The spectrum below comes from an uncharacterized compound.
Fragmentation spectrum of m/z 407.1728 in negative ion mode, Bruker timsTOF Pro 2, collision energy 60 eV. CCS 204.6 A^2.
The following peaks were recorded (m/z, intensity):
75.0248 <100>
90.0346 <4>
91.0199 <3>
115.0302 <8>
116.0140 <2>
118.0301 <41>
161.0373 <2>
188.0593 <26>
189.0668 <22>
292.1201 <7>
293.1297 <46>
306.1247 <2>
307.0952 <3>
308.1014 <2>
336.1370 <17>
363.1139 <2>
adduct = [M-H]-
neutral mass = 408.1798
formula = C22H24N4O4
rdbe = 13
groups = amide; benzene ring; pyrimidine
smiles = CCN(CC)C(=O)c1cccc(NC(=O)c2ccc3c(=O)n(CC)c(=O)[nH]c3c2)c1
